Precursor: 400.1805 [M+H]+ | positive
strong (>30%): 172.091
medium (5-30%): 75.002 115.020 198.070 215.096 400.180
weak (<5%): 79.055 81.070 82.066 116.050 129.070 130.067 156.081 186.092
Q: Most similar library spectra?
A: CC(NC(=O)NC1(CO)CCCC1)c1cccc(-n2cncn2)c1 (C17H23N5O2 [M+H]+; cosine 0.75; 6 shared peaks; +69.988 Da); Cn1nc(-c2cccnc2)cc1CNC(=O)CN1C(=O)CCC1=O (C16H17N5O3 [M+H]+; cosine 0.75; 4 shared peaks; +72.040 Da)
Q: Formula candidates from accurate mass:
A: C20H25N5O2S (+0.8 ppm), C15H23ClFN9O (+8.5 ppm), C16H29Cl2F2N5 (-9.0 ppm), C10H26F4N7O3P (-9.7 ppm), C15H31ClFN5S2 (+9.7 ppm); 92 CHNOPSFCl formulas within 10 ppm
Q: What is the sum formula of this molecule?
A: C20H25N5O2S
Q: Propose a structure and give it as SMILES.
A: CC(C)CCc1nnc(NC(=O)NC2(c3ccc(C#N)cc3)CCOCC2)s1
Q: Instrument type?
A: Bruker timsTOF Pro 2
Q: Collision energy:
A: stepped 20/40/60 eV
Q: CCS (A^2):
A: 207.0
